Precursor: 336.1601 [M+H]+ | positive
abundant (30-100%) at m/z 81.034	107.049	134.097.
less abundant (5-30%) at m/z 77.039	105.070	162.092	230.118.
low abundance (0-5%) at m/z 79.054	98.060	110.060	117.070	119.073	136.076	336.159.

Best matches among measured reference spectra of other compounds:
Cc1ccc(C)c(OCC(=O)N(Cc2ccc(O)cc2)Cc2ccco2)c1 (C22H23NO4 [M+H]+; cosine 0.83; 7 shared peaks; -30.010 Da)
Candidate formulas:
C13H23ClFN5O2 (+1.2 ppm), C21H21NO3 (+2.0 ppm), C11H22FN7O2S (-3.4 ppm), C16H27F2NS2 (-7.4 ppm); 42 CHNOPSFCl formulas within 10 ppm
Neutral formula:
C21H21NO3
Peak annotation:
230.118 C14H16NO2+, 162.092 C10H12NO+, 136.076 C8H10NO+, 134.097 C9H12N+, 107.049 C7H7O+, 105.070 C8H9+, 81.034 C5H5O+, 77.039 C6H5+
Indicative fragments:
107.049 = hydroxybenzyl; 77.039 = phenyl
What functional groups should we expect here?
amide; phenol; benzene ring; furan
Please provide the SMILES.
Cc1ccc(CC(=O)N(Cc2ccc(O)cc2)Cc2ccco2)cc1
Instrument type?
Bruker timsTOF Pro 2
Collision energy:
20/40/60 eV combined
CCS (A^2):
183.2
